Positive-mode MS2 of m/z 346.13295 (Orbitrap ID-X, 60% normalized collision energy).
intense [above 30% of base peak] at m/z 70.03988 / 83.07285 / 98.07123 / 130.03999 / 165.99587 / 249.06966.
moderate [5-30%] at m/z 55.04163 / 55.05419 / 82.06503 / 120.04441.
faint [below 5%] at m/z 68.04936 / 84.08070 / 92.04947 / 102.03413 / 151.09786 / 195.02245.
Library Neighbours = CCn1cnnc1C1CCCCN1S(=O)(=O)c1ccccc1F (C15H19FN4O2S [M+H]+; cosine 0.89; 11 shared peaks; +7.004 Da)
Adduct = [M+H]+
Formula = C16H19N5O2S
Fragments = 249.06966 C12H13N2O2S+; 130.03999 C7H4N3+; 98.07123 C4H8N3+; 83.07285 C5H9N+; 70.03988 C2H4N3+
Groups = nitrile; sulfonamide; benzene ring; piperidine
Smiles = c1nnc(C2CCCCN2S(=O)(=O)c2cccc(C#N)c2)n1CC
Name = 3-{[2-(4-ethyl-4H-1,2,4-triazol-3-yl)piperidino]sulfonyl}benzonitrile
